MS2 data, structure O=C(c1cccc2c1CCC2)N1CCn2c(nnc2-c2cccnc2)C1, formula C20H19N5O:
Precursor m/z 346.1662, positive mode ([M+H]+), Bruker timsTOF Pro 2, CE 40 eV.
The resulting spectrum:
91.0550,4 C7H7+ | 115.0548,13 C9H7+ | 117.0705,49 C9H9+ | 145.0653,100 C10H9O+ | 346.1673,5 C20H20N5O+
